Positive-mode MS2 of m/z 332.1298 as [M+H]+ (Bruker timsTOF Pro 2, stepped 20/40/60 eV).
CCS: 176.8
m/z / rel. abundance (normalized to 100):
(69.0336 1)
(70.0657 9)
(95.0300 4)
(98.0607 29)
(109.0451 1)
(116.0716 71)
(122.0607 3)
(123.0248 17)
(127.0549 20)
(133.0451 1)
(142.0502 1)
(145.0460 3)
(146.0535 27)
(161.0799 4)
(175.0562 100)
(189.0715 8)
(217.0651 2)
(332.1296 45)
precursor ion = C18H19FNO4+
fragments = 189.0715 C12H10FO+; 175.0562 C11H8FO+; 146.0535 C10H7F+; 145.0460 C10H6F+; 116.0716 C5H10NO2+; 98.0607 C5H8NO+; 95.0300 C6H4F+; 70.0657 C4H8N+
formula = C18H18FNO4
smiles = O=C(O)C1CCN(C(=O)CCc2ccc(-c3ccccc3F)o2)C1
name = 1-{3-[5-(2-fluorophenyl)furan-2-yl]propanoyl}pyrrolidine-3-carboxylic acid
